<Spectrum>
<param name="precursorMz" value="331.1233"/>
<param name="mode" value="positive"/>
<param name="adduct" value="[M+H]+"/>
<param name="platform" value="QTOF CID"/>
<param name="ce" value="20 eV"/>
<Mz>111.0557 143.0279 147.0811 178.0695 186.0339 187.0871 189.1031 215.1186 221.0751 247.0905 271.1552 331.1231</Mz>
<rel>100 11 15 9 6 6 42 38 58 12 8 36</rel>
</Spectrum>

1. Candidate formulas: C16H18N4O2S (+3.0 ppm), C13H17ClF2N6 (-3.3 ppm), C11H24FN2O4PS (-5.5 ppm), C15H17F3N2O3 (-9.4 ppm); 66 CHNOPSFCl formulas within 10 ppm
2. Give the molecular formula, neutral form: C16H18N4O2S
3. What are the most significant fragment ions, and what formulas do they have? 247.0905 C13H15N2OS+, 221.0751 C11H13N2OS+, 189.1031 C11H13N2O+, 187.0871 C11H11N2O+, 143.0279 C5H7N2OS+, 111.0557 C5H7N2O+
4. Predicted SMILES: Cc1nnc(C(C)Sc2nnc(-c3ccc(C(C)C)cc3)o2)o1
